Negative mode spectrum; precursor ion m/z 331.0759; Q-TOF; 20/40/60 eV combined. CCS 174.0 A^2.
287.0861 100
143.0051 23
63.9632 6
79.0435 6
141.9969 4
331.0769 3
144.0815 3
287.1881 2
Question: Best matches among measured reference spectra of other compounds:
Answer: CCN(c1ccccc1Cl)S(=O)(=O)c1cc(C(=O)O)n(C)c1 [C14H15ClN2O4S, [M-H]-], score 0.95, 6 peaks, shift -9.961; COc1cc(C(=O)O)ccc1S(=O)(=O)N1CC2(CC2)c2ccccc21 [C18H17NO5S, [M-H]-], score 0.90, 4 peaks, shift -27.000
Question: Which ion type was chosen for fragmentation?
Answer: [M-H]-
Question: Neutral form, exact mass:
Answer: 332.0831
Question: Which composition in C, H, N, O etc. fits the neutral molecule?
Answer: C16H16N2O4S
Question: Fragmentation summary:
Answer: 287.0861 C15H15N2O2S-; 143.0051 C5H5NO2S-; 141.9969 C5H4NO2S-; 79.0435 C5H5N-; 63.9632 O2S-
Question: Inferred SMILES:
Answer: Cn1cc(S(=O)(=O)N2CC3(CC3)c3ccccc32)cc1C(=O)O
